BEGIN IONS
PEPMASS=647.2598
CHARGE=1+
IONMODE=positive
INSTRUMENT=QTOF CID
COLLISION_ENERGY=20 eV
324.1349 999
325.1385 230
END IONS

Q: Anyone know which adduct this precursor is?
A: [2M+H]+
Q: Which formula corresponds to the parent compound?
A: C18H17N3O3
Q: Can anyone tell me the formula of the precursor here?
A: C36H35N6O6+
